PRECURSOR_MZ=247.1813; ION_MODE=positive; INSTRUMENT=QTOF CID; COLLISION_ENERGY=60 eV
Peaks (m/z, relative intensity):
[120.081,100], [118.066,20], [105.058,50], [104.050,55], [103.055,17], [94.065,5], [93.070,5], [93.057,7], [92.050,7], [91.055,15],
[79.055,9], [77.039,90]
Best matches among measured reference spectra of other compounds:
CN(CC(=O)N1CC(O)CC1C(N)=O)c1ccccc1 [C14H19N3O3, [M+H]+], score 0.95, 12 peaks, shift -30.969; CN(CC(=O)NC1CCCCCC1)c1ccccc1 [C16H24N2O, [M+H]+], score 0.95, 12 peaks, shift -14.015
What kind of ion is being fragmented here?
[M+H]+
Which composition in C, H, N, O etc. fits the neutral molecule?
C15H22N2O
For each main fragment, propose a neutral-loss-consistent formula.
120.081 C8H10N+; 104.050 C7H6N+; 77.039 C6H5+
DBE:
6
Substructure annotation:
amide, aniline nitrogen, benzene ring
Translate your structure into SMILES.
CN(CC(=O)NC1CCCCC1)c1ccccc1
